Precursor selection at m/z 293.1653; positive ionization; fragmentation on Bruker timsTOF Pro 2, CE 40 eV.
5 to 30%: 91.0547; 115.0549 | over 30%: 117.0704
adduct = [M+H-H2O]+
neutral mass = 310.1681
candidate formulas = C19H22N2O2 (+1.5 ppm), C11H26N4O4S (+3.6 ppm), C18H27ClO2 (-4.4 ppm), C12H27FN4S2 (+8.0 ppm), C15H28ClFO3 (-8.1 ppm); 25 CHNOPSFCl formulas within 10 ppm
formula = C19H22N2O2
groups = ester, benzene ring, pyrazole, alkyne
smiles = CC#Cc1ccc(COC(=O)CCc2c(C)nn(C)c2C)cc1
name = [4-(prop-1-yn-1-yl)phenyl]methyl 3-(1,3,5-trimethyl-1H-pyrazol-4-yl)propanoate
